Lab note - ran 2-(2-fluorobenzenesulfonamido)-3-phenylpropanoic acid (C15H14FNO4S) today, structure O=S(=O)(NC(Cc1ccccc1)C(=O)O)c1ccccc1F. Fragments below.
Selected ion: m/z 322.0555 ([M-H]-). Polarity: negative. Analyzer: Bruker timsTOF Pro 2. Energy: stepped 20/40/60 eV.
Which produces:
major (over 30%): 95.0308 [C6H4F-]	158.9923 [C6H4FO2S-]	174.0034 [C6H5FNO2S-]	322.0563 [C15H13FNO4S-]
moderate (5 to 30%): 75.0248	77.9660 [NO2S-]	153.9969 [C6H4NO2S-]	274.0554
minor (up to 5%): 110.0416	147.0448 [C9H7O2-]	162.0563 [C9H8NO2-]
